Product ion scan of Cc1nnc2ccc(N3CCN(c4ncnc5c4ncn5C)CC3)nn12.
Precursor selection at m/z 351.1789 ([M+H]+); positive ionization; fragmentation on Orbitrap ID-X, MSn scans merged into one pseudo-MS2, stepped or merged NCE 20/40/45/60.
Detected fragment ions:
351.1788 100
176.0929 60
202.1086 59
133.0507 15
135.0663 10
106.0398 4
149.0820 4
79.0289 4
150.0772 4
44.0494 3
107.0601 3
54.0337 3
162.0770 3
80.0492 2
81.0446 2
108.0554 2
187.0851 2
70.0649 2
